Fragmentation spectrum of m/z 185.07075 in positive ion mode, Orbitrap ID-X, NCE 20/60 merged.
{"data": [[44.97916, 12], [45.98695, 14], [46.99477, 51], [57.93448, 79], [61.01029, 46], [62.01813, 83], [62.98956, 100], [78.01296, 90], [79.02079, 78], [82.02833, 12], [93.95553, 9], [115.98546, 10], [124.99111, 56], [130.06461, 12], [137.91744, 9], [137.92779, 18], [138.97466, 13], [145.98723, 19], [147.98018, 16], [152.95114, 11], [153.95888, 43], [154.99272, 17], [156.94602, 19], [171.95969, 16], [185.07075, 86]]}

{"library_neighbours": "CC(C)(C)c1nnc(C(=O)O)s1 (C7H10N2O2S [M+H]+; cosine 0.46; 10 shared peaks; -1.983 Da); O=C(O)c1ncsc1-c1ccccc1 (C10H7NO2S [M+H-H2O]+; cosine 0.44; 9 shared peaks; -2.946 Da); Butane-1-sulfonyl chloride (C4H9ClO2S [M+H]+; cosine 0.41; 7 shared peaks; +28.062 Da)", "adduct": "[M+H-H2O]+", "neutral_mass": "202.0742", "formula": "C11H10N2O2", "smiles": "O=c1c2ccccc2nc2n1CCC2O", "name": "Vasicinone"}
